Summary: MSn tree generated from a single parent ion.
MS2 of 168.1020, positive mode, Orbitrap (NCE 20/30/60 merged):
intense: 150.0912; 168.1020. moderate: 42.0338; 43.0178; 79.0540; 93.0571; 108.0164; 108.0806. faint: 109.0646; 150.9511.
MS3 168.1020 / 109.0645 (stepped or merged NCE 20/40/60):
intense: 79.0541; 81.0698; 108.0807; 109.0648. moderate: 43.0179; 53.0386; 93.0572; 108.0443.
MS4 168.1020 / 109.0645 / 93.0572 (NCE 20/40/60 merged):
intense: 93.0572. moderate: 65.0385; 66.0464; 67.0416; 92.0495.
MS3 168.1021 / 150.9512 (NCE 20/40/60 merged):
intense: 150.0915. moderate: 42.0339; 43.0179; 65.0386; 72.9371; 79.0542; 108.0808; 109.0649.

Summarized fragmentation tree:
C9H14NO2+, minus C2H5NO gives C7H9O+
Adduct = [M+H]+
Formula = C9H13NO2
Smiles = CC(=O)C1=C(C)NC(C)CC1=O
